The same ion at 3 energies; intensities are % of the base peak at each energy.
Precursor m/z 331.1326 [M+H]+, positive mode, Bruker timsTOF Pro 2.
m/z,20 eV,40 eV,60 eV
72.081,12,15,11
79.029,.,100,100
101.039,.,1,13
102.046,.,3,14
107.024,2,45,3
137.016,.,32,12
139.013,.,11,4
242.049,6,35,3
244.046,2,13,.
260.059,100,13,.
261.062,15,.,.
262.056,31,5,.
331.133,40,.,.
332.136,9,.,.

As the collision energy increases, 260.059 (C13H11ClN3O+) gives way to 79.029 (C4H3N2+) as the dominant ion.
{"fragments": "260.059 C13H11ClN3O+; 242.049 C13H9ClN3+; 137.016 C8H6Cl+; 107.024 C5H3N2O+; 102.046 C8H6+; 101.039 C8H5+; 79.029 C4H3N2+; 72.081 C4H10N+", "formula": "C17H19ClN4O", "smiles": "c1nccnc1C(=O)NCC(c1ccccc1Cl)N1CCCC1", "name": "N-[2-(2-chlorophenyl)-2-(pyrrolidin-1-yl)ethyl]pyrazine-2-carboxamide"}
